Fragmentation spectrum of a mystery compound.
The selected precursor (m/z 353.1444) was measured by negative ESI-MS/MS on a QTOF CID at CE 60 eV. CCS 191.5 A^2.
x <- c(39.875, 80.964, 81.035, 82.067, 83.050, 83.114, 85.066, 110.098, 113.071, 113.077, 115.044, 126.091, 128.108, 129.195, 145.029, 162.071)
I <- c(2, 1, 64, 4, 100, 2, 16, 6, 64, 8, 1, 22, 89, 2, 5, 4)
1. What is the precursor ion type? [M-H]-
2. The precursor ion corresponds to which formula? C18H23ClFN2O2-
3. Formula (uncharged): C18H24ClFN2O2
4. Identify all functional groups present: alcohol, urea, benzene ring, aryl fluoride, aryl chloride
5. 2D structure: CN(CC1(O)CCCC1)C(=O)NC1CC(c2ccc(F)c(Cl)c2)C1
